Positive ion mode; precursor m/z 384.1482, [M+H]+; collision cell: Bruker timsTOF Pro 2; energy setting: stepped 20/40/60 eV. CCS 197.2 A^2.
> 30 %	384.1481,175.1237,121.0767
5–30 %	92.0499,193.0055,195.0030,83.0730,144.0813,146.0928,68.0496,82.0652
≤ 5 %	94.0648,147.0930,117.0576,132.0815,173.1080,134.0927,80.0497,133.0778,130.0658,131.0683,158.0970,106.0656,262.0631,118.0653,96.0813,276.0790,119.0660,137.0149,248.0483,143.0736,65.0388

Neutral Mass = 383.1401
Fragments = 193.0055 C10H6ClO2+; 175.1237 C11H15N2+; 121.0767 C7H9N2+; 92.0499 C6H6N+; 83.0730 C5H9N+
Formula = C21H22ClN3O2
Rdbe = 12
Groups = amide, tertiary amine, benzene ring, pyridine, piperidine, furan, aryl chloride
Smiles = c12oc(C(=O)NC3CCN(Cc4ccccn4)CC3)c(C)c1cccc2Cl
